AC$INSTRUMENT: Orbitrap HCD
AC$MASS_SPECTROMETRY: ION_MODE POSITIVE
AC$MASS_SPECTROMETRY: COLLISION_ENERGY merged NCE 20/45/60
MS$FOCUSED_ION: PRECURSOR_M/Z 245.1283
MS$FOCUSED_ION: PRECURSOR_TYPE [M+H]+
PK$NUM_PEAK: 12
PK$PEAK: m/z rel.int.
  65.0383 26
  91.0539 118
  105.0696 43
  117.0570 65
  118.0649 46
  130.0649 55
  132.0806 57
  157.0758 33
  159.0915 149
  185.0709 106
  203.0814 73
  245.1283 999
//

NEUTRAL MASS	244.1212
FORMULA	C14H16N2O2
SMILES	Cc1ccccc1-n1ncc(C(=O)O)c1C(C)C
